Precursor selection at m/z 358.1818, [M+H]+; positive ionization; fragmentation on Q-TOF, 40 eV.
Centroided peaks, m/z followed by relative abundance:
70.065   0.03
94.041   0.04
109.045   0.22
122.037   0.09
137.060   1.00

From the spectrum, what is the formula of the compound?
C21H24FNO3
In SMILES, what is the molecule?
COc1cc(CN(C(=O)C(C)Cc2ccccc2F)C2CC2)ccc1O
